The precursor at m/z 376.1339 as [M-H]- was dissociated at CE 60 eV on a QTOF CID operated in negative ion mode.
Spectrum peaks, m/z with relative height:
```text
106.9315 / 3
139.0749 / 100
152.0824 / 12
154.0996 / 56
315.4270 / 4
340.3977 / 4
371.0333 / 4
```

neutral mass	377.1409
formula	C18H23N3O4S
groups	amide; sulfonamide; benzene ring; piperidine
name	1-(ethanesulfonyl)-N-[(3-phenyl-1,2-oxazol-5-yl)methyl]piperidine-4-carboxamide
smiles	CCS(=O)(=O)N1CCC(C(=O)NCc2cc(-c3ccccc3)no2)CC1
